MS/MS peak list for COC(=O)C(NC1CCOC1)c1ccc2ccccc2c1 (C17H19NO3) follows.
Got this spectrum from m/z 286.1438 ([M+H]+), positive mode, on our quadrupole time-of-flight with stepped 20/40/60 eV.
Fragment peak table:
strong (>30%): 128.0626 [C10H8+] 155.0501 [C11H7O+] 156.0574 [C11H8O+] 171.0812 [C12H11O+] 199.0765 [C13H11O2+]
medium (5-30%): 127.0548 [C10H7+] 141.0707 [C11H9+]
weak (<5%): 143.0861 [C11H11+]
Collision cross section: 169.7
